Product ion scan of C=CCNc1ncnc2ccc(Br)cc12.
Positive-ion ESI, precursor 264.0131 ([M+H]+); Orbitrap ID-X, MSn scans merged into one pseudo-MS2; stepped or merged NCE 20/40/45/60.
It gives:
76.031, 9; 77.039, 7 = C6H5+; 95.049, 8; 100.018, 7; 101.026, 6; 103.042, 12; 103.054, 7; 129.057, 9; 130.053, 25 = C8H6N2+; 130.065, 27; 131.073, 8; 157.076, 11; 158.084, 37; 206.956, 17 = C8H4BrN2+; 207.976, 7; 208.971, 41 = C8H6BrN2+; 223.982, 21 = C8H7BrN3+; 235.982, 6 = C9H7BrN3+; 237.002, 100; 264.013, 48 = C11H11BrN3+
